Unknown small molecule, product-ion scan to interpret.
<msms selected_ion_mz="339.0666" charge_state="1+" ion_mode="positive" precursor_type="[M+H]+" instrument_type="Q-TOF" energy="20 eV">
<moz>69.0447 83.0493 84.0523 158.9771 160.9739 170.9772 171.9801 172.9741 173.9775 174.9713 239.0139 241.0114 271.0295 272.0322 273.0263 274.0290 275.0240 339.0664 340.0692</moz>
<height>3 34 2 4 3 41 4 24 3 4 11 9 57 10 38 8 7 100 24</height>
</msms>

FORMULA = C16H16Cl2N2O2
SMILES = C(=O)(CCC=C)OC(Cn1ccnc1)c1ccc(Cl)cc1Cl
